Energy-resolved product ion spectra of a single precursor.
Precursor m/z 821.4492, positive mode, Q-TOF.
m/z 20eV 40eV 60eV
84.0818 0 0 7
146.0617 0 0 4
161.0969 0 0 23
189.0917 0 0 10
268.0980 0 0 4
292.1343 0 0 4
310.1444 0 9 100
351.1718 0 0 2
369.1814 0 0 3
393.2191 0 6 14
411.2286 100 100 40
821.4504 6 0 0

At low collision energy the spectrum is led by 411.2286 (C24H31N2O4+); at high energy, 310.1444 (C19H20NO3+) takes over.
1. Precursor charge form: [2M+H]+
2. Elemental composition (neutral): C24H30N2O4
3. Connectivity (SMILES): Cc1ccc(C(C)C)c(OCC(=O)Nc2cccc(C(=O)N3CCCC(O)C3)c2)c1
